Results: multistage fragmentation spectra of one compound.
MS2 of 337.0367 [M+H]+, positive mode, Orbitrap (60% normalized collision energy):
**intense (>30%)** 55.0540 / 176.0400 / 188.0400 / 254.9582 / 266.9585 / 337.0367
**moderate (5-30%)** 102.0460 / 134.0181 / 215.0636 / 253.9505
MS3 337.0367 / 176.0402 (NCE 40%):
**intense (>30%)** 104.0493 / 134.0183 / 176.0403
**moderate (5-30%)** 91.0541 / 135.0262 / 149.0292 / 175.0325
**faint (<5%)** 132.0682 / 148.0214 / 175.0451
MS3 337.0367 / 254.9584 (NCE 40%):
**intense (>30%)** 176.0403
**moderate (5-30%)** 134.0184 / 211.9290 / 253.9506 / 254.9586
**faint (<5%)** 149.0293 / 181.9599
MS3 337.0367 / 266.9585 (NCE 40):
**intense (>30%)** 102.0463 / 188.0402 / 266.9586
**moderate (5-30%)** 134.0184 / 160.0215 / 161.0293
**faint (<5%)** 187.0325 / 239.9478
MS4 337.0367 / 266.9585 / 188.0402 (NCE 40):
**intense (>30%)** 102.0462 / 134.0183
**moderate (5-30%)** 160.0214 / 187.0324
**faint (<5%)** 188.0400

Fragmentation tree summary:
C15H18BrN2S+, minus C6H10Br gives C9H8N2S+
C15H18BrN2S+, minus C6H10 gives C9H8BrN2S+
C15H18BrN2S+, minus C5H10 gives C10H8BrN2S+, minus Br gives C10H8N2S+
Q: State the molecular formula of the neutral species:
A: C15H17BrN2S
Q: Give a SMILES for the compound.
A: c1(-c2csc(N3CCCCCC3)n2)ccc(Br)cc1
